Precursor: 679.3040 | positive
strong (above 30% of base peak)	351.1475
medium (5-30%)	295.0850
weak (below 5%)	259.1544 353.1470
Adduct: [2M+Na]+
Formula: C14H24N4O3S
Precursor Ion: C28H48N8NaO6S2+
Instrument: Bruker timsTOF Pro 2
Collision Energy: 20/40/60 eV combined
Ccs: 264.6
